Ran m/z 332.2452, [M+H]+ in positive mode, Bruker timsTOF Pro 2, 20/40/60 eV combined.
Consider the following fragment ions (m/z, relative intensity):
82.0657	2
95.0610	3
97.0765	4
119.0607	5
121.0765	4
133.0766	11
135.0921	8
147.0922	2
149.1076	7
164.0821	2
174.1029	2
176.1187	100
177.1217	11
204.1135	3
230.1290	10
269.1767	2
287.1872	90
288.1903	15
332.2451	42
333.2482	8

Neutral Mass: 331.2372
Formula: C18H29N5O
Rdbe: 7
Groups: amide; tertiary amine; aniline nitrogen; pyridine; piperazine
Smiles: CN1CCN(c2cccc(C(=O)NCC(C3CC3)N(C)C)n2)CC1
